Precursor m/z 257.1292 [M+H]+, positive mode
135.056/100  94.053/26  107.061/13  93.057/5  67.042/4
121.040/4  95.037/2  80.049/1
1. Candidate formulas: C10H19F3N2S (-0.7 ppm), C12H17FN2O3 (-1.6 ppm), C15H16N2O2 (+2.9 ppm), C14H21ClO2 (-4.2 ppm); 18 CHNOPSFCl formulas within 10 ppm
2. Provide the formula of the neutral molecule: C15H16N2O2
3. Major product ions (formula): 135.056 C7H7N2O+; 121.040 C6H5N2O+; 107.061 C6H7N2+; 94.053 C5H6N2+
4. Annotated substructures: amide, benzene ring, pyridine
5. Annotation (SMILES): c1(OCC(=O)Nc2cccnc2)ccc(C)cc1C
6. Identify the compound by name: 2-(2,4-dimethylphenoxy)-N-(pyridin-3-yl)acetamide
7. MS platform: Bruker timsTOF Pro 2
8. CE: 40 eV
9. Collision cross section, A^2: 167.6
